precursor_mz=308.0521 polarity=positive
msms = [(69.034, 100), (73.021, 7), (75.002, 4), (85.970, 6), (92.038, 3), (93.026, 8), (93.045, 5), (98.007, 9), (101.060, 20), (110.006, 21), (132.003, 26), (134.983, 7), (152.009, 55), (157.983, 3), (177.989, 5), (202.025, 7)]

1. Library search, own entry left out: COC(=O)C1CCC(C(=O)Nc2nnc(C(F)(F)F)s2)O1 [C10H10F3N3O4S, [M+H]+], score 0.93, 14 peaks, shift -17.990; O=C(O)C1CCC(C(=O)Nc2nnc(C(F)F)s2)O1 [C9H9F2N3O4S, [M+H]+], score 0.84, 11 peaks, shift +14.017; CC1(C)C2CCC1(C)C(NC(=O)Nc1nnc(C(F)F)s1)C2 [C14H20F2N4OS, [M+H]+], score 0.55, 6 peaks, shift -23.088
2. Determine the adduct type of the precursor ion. [M+H]+
3. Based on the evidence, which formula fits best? C10H11F2N3O4S
4. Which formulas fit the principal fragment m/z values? 177.989 C4H2F2N3OS+, 101.060 C5H9O2+, 69.034 C4H5O+
5. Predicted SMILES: COC(=O)C1CCC(C(=O)Nc2nnc(C(F)F)s2)O1
6. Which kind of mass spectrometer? Bruker timsTOF Pro 2
7. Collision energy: 60 eV
8. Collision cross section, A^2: 160.1
